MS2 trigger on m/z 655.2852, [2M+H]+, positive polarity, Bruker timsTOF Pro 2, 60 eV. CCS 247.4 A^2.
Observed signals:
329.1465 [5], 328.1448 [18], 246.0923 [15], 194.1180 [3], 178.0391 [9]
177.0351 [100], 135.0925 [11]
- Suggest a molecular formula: C18H18FN3O2
- Putative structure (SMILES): Cc1c(C(=O)N2CCCC2c2cnn(C)c2)oc2ccc(F)cc12
